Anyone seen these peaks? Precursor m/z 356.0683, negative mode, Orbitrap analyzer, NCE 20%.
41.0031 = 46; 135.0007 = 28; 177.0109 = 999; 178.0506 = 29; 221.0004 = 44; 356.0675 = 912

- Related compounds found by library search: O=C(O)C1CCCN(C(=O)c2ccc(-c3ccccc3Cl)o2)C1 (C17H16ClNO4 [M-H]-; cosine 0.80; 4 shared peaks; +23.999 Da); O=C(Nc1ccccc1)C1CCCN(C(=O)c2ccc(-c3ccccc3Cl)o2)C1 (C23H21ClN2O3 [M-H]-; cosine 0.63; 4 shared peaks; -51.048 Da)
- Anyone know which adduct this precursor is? [M-H]-
- Which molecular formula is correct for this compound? C19H16ClNO4
- Identify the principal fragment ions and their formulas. 177.0109 C10H6ClO-
- Identify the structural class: Anilides
- Substructure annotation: amide, methoxy, benzene ring, furan, aryl chloride
- What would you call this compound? 2-Furancarboxamide, 5-(4-chlorophenyl)-N-(3,5-dimethoxyphenyl)-
- Translate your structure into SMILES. COc1cc(NC(=O)c2ccc(-c3ccc(Cl)cc3)o2)cc(OC)c1
